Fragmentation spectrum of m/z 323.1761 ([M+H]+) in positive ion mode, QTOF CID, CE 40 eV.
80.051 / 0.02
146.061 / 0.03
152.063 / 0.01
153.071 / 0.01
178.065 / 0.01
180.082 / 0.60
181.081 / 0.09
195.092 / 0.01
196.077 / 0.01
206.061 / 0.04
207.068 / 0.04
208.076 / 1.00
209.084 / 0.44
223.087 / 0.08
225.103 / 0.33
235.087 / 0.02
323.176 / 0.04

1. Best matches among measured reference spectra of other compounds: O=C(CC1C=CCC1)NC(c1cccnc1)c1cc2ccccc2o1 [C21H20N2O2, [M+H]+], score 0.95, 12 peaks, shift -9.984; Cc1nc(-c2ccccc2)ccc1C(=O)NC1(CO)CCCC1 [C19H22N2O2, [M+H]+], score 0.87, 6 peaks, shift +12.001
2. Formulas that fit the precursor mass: C20H22N2O2 (+2.2 ppm), C14H24F2N2O4 (-4.9 ppm), C16H28ClFO3 (-7.1 ppm), C13H27FN4S2 (+8.4 ppm), C14H27ClN2O4 (+9.0 ppm); 28 CHNOPSFCl formulas within 10 ppm
3. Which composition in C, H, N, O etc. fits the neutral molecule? C20H22N2O2
4. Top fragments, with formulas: 209.084 C14H11NO+, 208.076 C14H10NO+, 180.082 C13H10N+
5. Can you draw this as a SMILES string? CCC(CC)C(=O)NC(c1cccnc1)c1cc2ccccc2o1
